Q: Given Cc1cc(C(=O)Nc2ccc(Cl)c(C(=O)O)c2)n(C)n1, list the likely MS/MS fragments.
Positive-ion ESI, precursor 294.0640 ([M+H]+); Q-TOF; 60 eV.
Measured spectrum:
over 30%: 97.077 [C5H9N2+]; 99.000; 106.029 [C6H4NO+]; 123.056; 123.995 [C6H3ClN+]. 5 to 30%: 72.985; 78.035 [C5H4N+]; 80.014; 81.045 [C4H5N2+]; 82.028; 91.043 [C6H5N+]; 107.037; 108.984 [C6H2Cl+]; 114.011; 114.995; 134.025 [C7H4NO2+]; 170.001 [C7H5ClNO2+]; 179.985 [C8H3ClNO2+]. up to 5%: 126.013 [C6H5ClN+]; 151.990 [C7H3ClNO+].
